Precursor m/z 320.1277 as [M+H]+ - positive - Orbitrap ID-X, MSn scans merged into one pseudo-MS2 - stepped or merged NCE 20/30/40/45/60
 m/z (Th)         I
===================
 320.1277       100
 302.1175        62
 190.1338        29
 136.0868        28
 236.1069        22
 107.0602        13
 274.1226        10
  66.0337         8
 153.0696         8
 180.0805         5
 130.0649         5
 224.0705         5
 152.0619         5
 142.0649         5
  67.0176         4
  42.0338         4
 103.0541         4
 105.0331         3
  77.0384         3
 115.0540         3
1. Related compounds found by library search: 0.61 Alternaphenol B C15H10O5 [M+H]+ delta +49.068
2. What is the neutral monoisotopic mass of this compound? 319.1208
3. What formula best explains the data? C20H17NO3
4. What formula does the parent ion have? C20H18NO3+
5. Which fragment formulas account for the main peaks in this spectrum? 302.1175 C20H16NO2+; 274.1226 C19H16NO+; 236.1069 C16H14NO+; 224.0705 C14H10NO2+; 180.0805 C13H10N+
6. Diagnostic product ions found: 77.0384 = phenyl
7. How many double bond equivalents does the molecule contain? 13
8. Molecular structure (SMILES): CC(=O)c1c(O)c(C)c(-c2ccccc2)n(-c2ccccc2)c1=O
